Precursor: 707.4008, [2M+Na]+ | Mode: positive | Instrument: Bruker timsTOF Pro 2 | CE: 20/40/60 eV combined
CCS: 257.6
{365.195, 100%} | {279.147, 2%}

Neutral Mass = 342.2056
Formula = C19H26N4O2
Fragments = 365.195 C19H26N4NaO2+
Groups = amide, methoxy, benzene ring, piperidine
Smiles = O(C)Cc1n[nH]c(C2CCCCN2C(=O)Cc2cc(C)ccc2C)n1
